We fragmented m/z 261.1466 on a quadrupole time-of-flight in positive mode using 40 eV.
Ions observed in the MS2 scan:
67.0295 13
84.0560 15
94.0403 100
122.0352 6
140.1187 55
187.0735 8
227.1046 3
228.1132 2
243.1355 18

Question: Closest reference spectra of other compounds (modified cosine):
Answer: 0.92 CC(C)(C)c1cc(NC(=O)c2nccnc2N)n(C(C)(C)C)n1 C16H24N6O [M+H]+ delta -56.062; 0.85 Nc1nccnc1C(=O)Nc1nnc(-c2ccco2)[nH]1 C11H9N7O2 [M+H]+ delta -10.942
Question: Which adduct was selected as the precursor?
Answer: [M+H]+
Question: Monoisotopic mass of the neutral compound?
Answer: 260.1386
Question: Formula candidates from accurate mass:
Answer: C14H19F3O (+2.0 ppm), C12H16N6O (+2.9 ppm), C16H20O3 (-7.4 ppm); 13 CHNOPSFCl formulas within 10 ppm
Question: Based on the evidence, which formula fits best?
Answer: C12H16N6O
Question: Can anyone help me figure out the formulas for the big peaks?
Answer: 243.1355 C12H15N6+; 140.1187 C7H14N3+; 94.0403 C4H4N3+; 84.0560 C3H6N3+; 67.0295 C3H3N2+
Question: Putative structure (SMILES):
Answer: C(C)(C)(C)c1cc(NC(=O)c2nccnc2N)[nH]n1
